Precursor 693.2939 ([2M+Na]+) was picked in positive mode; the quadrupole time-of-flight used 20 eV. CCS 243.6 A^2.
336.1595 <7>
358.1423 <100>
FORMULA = C21H21NO3
